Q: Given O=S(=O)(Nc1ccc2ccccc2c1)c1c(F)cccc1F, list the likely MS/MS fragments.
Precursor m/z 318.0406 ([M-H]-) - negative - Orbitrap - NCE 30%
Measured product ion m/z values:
above 30% of base peak: 234.071,298.033 [C16H9FNO2S-] | 5-30%: 254.077,318.039 [C16H10F2NO2S-] | below 5%: 82.960,113.020 [C6H3F2-],214.065
